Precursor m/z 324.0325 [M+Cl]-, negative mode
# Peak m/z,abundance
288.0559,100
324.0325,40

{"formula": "C13H17Cl2NO2", "fragments": "288.0559 C13H16Cl2NO2-", "groups": "amide, alcohol, benzene ring, aryl chloride", "smiles": "c1c(Cl)cc(Cl)cc1C(=O)NC(CO)CC(C)C", "instrument": "Orbitrap ID-X", "collision_energy": "stepped or merged NCE 15/20/60"}
